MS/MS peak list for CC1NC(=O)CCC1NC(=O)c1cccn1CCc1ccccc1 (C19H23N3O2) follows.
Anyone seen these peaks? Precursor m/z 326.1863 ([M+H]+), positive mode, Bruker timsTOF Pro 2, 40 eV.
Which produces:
{"mzs": [80.0505, 103.0548, 105.0705, 120.0450, 131.0498, 153.0706, 155.0736, 168.0815, 170.0972, 180.0815, 196.0767, 198.0922],
 "intensities": [12, 20, 100, 5, 61, 7, 5, 29, 73, 39, 6, 84],
 "ion": ["C5H6N+", "C8H7+", "C8H9+", "C7H6NO+", "", "C12H9+", "", "C12H10N+", "C12H12N+", "C13H10N+", "C13H10NO+", "C13H12NO+"]}
CCS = 169.8
